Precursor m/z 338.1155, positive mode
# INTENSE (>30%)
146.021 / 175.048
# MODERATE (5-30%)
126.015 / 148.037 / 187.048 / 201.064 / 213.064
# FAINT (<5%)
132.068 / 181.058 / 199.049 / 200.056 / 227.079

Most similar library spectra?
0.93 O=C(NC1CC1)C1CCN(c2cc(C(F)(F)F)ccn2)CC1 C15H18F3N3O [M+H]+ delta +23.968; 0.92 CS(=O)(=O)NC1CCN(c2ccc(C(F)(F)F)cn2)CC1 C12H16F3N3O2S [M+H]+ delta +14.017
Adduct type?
[M+H]+
State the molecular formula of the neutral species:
C13H18F3N3O2S
Which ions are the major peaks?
201.064 C9H8F3N2+, 175.048 C7H6F3N2+, 146.021 C6H3F3N+
Elucidated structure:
CN(C1CCN(c2cc(C(F)(F)F)ccn2)CC1)S(C)(=O)=O
Which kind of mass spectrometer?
Bruker timsTOF Pro 2
Which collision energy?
60 eV
Collision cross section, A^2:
167.8
